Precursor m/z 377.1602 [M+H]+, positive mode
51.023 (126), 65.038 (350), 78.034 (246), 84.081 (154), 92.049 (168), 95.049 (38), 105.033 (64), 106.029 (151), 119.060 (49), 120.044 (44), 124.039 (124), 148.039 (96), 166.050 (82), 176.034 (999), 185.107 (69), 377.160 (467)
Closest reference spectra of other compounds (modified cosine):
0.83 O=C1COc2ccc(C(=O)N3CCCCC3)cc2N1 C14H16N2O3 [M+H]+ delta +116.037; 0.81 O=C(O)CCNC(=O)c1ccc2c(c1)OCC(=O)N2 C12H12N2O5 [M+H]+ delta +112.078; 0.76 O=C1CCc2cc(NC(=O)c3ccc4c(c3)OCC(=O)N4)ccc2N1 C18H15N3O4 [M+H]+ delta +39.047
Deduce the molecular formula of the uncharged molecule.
C21H20N4O3
Peak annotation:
176.034 C9H6NO3+; 148.039 C8H6NO2+; 106.029 C6H4NO+; 92.049 C6H6N+; 84.081 C5H10N+; 78.034 C5H4N+; 65.038 C5H5+; 51.023 C4H3+
Structure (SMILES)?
O=C1COc2ccc(C(=O)N3CCCCC3c3nc4ccccc4[nH]3)cc2N1
MS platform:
Orbitrap ID-X, MSn scans merged into one pseudo-MS2
CE:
stepped or merged NCE 20/30/40/60
